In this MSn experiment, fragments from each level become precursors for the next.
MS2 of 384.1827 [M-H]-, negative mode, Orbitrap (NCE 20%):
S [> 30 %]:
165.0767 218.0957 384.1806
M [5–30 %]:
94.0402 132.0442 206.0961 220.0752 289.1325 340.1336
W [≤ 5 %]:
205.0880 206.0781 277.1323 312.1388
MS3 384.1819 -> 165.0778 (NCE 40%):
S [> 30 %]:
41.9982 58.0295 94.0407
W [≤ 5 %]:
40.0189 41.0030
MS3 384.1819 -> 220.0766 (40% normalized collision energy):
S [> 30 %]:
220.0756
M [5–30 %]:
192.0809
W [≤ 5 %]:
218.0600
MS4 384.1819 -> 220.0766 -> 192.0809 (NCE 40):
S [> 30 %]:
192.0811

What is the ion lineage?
C23H22N5O- -(C16H13N)-> C7H9N4O-
Formula: C23H23N5O
Smiles: O=C(CCNc1ncccn1)NCC(c1ccccc1)c1c[nH]c2ccccc12
